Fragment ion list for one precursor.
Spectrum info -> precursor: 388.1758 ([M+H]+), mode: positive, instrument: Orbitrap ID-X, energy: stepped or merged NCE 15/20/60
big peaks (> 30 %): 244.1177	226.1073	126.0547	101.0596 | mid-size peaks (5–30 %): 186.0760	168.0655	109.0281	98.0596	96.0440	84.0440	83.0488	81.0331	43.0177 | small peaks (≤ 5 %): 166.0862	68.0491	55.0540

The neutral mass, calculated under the [M+H]+ assumption, is 388.1758 - 1.0073 = 387.1685 Da.
Candidates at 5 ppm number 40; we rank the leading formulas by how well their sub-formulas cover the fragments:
C21H25NO6 +0.9 ppm, 100%
C14H25N7O4S -0.9 ppm, 100%
C18H26FNO7 -2.1 ppm, 100%
C15H26N5O5P +3.5 ppm, 100%
C14H22FN7O5 +4.9 ppm, 100%
Equal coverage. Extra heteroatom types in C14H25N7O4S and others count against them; C21H25NO6 stands (+0.9 ppm, RDBE 10).
Given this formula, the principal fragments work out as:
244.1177 C11H18NO5+, loss of C10H8O
226.1073 C11H16NO4+, loss of C10H10O2
168.0655 C8H10NO3+, loss of C13H16O3
126.0547 C6H8NO2+, loss of C15H18O4
101.0596 C5H9O2+, loss of C16H17NO4
98.0596 C5H8NO+, loss of C16H18O5
84.0440 C4H6NO+, loss of C17H20O5
Hence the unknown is CC(=O)NC1C(Oc2cccc3ccccc23)OC2COC(C)(C)OC2C1O, corresponding to C21H25NO6.
